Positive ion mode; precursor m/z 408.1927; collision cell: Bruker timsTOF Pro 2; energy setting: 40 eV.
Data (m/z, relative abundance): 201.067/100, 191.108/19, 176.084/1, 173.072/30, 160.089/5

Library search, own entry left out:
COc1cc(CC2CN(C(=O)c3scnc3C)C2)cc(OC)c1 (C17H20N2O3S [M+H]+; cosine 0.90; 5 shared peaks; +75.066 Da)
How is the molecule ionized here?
[M+H]+
What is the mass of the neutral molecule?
407.1845
What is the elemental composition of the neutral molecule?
C23H25N3O4
Main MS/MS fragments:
201.067 C11H9N2O2+; 191.108 C12H15O2+; 173.072 C10H9N2O+
Molecular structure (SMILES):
COc1ccc(C2CCCN2C(=O)CCc2nc(=O)c3ccccc3[nH]2)cc1OC
